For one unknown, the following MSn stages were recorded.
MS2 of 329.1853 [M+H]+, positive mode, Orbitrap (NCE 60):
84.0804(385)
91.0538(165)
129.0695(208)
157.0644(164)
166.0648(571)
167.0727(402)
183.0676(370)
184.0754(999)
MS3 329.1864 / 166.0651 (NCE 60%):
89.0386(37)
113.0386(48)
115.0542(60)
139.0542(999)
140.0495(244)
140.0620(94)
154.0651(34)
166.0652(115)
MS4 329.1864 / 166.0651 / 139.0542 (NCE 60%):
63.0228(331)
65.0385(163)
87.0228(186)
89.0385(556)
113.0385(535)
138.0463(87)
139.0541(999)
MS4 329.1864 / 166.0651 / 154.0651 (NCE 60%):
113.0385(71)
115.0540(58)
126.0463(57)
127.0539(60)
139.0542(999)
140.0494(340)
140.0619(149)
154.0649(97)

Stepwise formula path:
C19H25N2O3+, minus C7H17NO3 gives C12H8N+, minus CHN gives C11H7+
C19H25N2O3+, minus C7H17NO3 gives C12H8N+, minus C gives C11H8N+
1. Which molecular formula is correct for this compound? C19H24N2O3
2. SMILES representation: c1(Cc2c[nH]cc2C(=O)N2CCC(OCCO)CC2)ccccc1
